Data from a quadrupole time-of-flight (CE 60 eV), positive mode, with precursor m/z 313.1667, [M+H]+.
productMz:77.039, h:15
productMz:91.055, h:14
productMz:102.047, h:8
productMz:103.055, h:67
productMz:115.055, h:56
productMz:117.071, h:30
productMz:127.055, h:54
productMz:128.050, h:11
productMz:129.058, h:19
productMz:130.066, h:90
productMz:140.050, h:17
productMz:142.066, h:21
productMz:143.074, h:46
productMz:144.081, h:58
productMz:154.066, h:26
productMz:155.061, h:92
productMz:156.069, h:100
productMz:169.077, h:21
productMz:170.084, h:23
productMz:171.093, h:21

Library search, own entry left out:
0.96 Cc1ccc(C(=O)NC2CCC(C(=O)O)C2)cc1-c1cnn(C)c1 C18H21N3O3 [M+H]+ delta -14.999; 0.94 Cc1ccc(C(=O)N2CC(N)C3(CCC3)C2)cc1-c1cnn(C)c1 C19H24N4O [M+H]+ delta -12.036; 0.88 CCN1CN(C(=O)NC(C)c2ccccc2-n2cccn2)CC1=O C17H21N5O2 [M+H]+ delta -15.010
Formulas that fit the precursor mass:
C17H20N4O2 (+2.6 ppm), C12H18F2N8 (-9.1 ppm), C14H21F5N2 (-9.8 ppm); 31 CHNOPSFCl formulas within 10 ppm
Candidate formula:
C17H20N4O2
What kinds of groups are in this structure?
amide, lactam, benzene ring, pyrazole
Resolved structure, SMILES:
Cc1ccc(C(=O)NC2(C)CCNC2=O)cc1-c1cnn(C)c1
